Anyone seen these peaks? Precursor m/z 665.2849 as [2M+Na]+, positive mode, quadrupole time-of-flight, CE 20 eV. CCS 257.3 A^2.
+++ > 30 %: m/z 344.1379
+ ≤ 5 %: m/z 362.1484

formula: C19H19N3O2
fragments: 344.1379 C19H19N3NaO2+
